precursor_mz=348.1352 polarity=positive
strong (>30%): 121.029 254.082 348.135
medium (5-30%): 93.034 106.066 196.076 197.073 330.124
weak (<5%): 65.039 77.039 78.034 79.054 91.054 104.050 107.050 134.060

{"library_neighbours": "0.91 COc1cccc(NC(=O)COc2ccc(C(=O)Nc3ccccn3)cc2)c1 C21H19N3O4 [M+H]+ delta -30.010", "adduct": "[M+H]+", "formula": "C20H17N3O3", "fragments": "330.124 C20H16N3O2+, 254.082 C15H12NO3+, 121.029 C7H5O2+, 106.066 C7H8N+, 93.034 C6H5O+", "neutral_losses": "H2O (water) to 330.124", "smiles": "c1cccc(NC(=O)COc2ccc(C(=O)Nc3ccccn3)cc2)c1", "name": "4-[(phenylcarbamoyl)methoxy]-N-(pyridin-2-yl)benzamide", "instrument": "Bruker timsTOF Pro 2", "collision_energy": "20/40/60 eV combined", "ccs": "194.5"}
